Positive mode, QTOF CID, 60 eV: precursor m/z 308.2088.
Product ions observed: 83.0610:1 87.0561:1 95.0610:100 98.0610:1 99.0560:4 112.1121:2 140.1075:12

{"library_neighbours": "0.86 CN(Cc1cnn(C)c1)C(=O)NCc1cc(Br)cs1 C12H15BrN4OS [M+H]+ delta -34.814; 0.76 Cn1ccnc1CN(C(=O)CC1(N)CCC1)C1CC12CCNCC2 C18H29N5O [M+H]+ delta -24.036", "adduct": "[M+H]+", "formula": "C15H25N5O2", "smiles": "CN(Cc1cnn(C)c1)C(=O)NCCN1CCCCCC1=O"}
